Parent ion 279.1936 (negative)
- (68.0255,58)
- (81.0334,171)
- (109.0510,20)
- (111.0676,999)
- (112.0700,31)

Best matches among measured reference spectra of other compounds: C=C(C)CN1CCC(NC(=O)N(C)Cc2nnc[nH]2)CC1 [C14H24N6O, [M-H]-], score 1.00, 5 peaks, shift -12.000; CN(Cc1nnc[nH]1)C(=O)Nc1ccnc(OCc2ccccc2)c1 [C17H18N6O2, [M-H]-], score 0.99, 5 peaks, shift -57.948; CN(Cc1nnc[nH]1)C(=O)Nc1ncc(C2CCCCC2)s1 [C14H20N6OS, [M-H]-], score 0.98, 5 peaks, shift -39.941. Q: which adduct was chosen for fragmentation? [M-H]-. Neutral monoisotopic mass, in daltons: 280.2012. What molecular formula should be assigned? C13H24N6O. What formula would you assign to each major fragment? 111.0676 C4H7N4-; 81.0334 C5H5O-; 68.0255 C2H2N3-. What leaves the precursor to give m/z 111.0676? C9H16N2O. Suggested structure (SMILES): c1nnc(CN(C)C(=O)NCC2CCCCN2CC)[nH]1. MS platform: Bruker timsTOF Pro 2. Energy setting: 40 eV. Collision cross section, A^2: 170.5.
